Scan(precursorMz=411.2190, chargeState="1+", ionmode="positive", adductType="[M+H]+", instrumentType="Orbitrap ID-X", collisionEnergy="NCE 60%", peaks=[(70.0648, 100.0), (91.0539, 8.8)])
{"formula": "C23H27FN4O2", "smiles": "O=C(C1CCCN1C(=O)Cc1ccccc1)N1CCCN(c2ncccc2F)CC1"}
